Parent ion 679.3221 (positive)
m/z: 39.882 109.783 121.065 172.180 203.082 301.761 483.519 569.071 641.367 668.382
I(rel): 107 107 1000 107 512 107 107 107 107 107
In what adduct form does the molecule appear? [2M+H]+
Anyone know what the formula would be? C17H20F3N3O
Peak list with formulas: 121.065 C8H9O+
Known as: [(2-methoxyphenyl)methyl]({[2-(trifluoromethyl)-5H,6H,7H,8H-imidazo[1,2-a]pyridin-3-yl]methyl})amine
Candidate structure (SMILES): COc1ccccc1CNCc1c(C(F)(F)F)nc2n1CCCC2
Which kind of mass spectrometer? Bruker timsTOF Pro 2
Which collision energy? 60 eV
Collision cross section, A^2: 240.9
